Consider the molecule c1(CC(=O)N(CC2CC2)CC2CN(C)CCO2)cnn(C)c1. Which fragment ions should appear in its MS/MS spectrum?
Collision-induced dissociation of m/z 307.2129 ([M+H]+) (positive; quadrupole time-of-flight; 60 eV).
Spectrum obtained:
	70.066/12 C4H8N+
	72.081/6 C4H10N+
	86.096/4 C5H12N+
	88.076/12 C4H10NO+
	95.061/100 C5H7N2+
	96.082/3 C6H10N+
	100.076/4 C5H10NO+
	102.092/3 C5H12NO+
	112.076/5 C6H10NO+
	114.092/19 C6H12NO+
	131.118/5 C6H15N2O+
	133.077/4 C8H9N2+
CCS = 170.2
